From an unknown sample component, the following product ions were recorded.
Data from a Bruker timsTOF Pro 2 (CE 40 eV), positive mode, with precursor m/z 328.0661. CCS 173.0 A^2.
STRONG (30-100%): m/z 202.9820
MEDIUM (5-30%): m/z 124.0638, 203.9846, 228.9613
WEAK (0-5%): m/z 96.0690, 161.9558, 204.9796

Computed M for [M+H]+: 328.0661 - 1.0073 = 327.0588
Allowing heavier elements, C13H18BrN3O2 fits at +1.8 ppm (RDBE 6).
Fragment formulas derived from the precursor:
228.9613 C7H6BrN2O2+, loss of C6H13N
202.9820 C6H8BrN2O+, loss of C7H11NO
124.0638 C6H8N2O+, loss of C7H11BrNO
Pieces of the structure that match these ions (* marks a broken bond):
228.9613 *C(=O)Nc1cc(=O)n(C)cc1Br
202.9820 *Nc1cc(=O)n(C)cc1Br
Correct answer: CC(NC(=O)Nc1cc(=O)n(C)cc1Br)C1CCC1 with formula C13H18BrN3O2
